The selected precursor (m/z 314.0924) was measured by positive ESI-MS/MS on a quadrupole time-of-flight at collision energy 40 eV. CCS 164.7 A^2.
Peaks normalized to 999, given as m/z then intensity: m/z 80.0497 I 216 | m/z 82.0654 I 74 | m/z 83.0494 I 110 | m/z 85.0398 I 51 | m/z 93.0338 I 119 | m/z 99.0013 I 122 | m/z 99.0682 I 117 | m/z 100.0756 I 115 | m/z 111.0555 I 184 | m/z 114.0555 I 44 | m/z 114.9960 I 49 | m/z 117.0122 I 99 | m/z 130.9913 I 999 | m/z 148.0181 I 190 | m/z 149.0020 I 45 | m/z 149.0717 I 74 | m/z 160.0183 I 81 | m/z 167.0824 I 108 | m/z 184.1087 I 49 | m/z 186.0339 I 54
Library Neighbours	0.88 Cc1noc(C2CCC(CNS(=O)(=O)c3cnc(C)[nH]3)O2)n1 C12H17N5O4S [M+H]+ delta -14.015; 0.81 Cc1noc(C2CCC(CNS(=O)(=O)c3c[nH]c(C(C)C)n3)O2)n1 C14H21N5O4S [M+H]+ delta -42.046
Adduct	[M+H]+
Neutral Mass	313.0845
Formula	C11H15N5O4S
Smiles	n1oc(C2CCC(CNS(=O)(=O)c3c[nH]cn3)O2)nc1C
